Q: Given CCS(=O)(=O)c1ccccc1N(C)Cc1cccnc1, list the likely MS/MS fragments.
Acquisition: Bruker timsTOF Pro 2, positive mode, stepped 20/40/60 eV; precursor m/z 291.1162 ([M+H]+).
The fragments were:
large: [92.0499	198.1157]
medium: [94.0655	106.0654	118.0655	166.0655	182.0861	183.0919	197.1077	199.0663	291.1168]
small: [80.0499	91.0546	104.0498	109.0111	120.0813	136.0219	181.0791	198.0587	212.0742]
CCS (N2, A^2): 164.6
